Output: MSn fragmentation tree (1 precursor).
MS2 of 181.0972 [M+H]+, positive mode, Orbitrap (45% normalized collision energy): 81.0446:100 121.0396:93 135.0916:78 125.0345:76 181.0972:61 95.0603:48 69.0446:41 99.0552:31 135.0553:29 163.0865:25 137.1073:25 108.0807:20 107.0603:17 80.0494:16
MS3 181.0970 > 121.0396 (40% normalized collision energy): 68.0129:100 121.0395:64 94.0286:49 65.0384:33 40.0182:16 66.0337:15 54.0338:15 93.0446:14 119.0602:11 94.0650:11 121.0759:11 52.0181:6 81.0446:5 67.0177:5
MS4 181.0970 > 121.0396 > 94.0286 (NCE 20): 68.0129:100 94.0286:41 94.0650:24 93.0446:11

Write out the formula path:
C9H13N2O2+ -(C3H8O)-> C6H5N2O+ -(CHN)-> C5H4NO+
FORMULA	C9H12N2O2
SMILES	c1nn2c(c1C(=O)O)CC(C)CC2
NAME	5-methyl-4H,5H,6H,7H-pyrazolo[1,5-a]pyridine-3-carboxylic acid
